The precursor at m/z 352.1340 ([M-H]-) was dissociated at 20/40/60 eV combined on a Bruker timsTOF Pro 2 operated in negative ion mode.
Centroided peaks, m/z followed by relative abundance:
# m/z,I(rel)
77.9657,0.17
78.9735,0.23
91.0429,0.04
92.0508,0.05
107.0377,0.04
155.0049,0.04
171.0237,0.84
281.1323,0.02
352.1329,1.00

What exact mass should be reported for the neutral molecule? 353.1409
Parent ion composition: C16H22N3O4S-
MS2 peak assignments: 171.0237 C6H7N2O2S-, 155.0049 C6H5NO2S-, 107.0377 C6H5NO-, 92.0508 C6H6N-, 91.0429 C6H5N-, 78.9735 HNO2S-, 77.9657 NO2S-
Identify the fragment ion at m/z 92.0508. C6H6N-
What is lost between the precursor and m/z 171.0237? C10H15NO2
Assigned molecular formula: C16H23N3O4S
Ring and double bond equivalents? 7
What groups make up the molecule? amide, sulfonamide, benzene ring
Which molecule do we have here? N-(3-ethylcyclohexyl)-N'-(4-sulfamoylphenyl)ethanediamide
Translate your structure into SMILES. CCC1CCCC(NC(=O)C(=O)Nc2ccc(S(N)(=O)=O)cc2)C1
